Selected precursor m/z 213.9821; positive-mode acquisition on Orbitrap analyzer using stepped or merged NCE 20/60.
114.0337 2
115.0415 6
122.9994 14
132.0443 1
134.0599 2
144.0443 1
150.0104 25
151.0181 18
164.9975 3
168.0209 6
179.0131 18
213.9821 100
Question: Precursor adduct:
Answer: [M+H]+
Question: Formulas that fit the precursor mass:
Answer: C9H5Cl2NO (0.0 ppm), C8H5ClNO2P (+0.8 ppm), C7HClFN3O2 (+3.2 ppm), C6HFN3O3P (+4.1 ppm); 6 CHNOPSFCl formulas within 5 ppm
Question: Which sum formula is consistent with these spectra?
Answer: C9H5Cl2NO
Question: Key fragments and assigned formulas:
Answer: 179.0131 C9H6ClNO+; 151.0181 C8H6ClN+; 150.0104 C8H5ClN+; 115.0415 C8H5N+
Question: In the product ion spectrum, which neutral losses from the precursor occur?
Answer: Cl (a chlorine radical) to 179.0131
Question: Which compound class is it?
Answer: Quinolines and derivatives / Haloquinolines
Question: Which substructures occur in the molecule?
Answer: phenol, benzene ring, pyridine, aryl chloride
Question: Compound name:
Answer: chloroxine
Question: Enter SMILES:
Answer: Oc1c(Cl)cc(Cl)c2cccnc12
